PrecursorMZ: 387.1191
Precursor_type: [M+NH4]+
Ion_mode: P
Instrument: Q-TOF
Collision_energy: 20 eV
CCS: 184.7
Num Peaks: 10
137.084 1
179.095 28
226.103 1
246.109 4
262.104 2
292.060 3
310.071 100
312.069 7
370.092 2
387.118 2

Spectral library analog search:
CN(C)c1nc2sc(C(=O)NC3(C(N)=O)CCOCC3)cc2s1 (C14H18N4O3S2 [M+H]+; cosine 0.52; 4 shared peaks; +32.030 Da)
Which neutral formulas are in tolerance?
C12H15N7O5S (-0.7 ppm), C17H17F2NO4S (+1.7 ppm), C17H14F3NO5 (+7.8 ppm); 126 CHNOPSFCl formulas within 10 ppm
So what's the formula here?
C17H17F2NO4S
Assigned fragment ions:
312.069 C17H14NO3S+; 310.071 C15H14F2NO2S+
Substructure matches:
ester, aniline nitrogen, sulfonamide, benzene ring, aryl fluoride
Compound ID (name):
[3-(2,4-difluoro-5-methylbenzenesulfonamido)-4-methylphenyl]methyl acetate
In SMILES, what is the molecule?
CC(=O)OCc1ccc(C)c(NS(=O)(=O)c2cc(C)c(F)cc2F)c1
